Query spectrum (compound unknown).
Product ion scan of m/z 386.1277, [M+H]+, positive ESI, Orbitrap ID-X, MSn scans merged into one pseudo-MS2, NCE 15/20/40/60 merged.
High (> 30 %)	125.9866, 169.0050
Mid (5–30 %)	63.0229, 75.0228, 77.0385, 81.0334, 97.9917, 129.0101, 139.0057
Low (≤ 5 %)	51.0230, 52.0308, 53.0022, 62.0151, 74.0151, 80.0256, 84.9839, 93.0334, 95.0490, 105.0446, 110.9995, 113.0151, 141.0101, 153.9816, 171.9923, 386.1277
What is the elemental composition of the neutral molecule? C20H20ClN3O3. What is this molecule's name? 5-chloro-N-isopropyl-2-methoxy-N-[(3-phenyl-1,2,4-oxadiazol-5-yl)methyl]benzamide. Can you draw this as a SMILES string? COc1ccc(Cl)cc1C(=O)N(Cc1nc(-c2ccccc2)no1)C(C)C.
